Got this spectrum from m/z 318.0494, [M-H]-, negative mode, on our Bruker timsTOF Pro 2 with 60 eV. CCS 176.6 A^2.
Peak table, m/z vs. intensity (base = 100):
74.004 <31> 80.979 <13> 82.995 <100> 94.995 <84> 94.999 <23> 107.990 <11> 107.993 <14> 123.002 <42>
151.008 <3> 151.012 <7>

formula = C13H13N5OS2
rdbe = 10
groups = amide; thiophene
smiles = O=C(Cn1nnc(-c2cccs2)n1)NCCc1cccs1
